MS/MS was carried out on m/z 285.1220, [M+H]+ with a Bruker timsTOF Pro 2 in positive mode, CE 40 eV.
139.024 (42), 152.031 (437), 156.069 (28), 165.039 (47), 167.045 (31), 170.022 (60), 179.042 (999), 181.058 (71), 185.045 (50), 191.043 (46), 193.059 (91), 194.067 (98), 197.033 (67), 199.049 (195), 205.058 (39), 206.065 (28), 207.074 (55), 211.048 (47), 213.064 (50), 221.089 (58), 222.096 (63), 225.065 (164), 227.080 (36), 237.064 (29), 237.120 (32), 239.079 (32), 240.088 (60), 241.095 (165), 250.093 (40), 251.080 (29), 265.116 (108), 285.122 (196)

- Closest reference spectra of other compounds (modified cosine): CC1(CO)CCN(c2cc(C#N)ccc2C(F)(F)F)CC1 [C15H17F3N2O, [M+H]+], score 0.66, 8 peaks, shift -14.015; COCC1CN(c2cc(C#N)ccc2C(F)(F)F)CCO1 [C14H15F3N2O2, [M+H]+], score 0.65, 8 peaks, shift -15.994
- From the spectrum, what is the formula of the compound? C14H15F3N2O
- Formula, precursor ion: C14H16F3N2O+
- What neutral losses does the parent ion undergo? FH (hydrogen fluoride) to 265.116
- Inferred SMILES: CC1(C)CN(c2ccc(C#N)c(C(F)(F)F)c2)CCO1
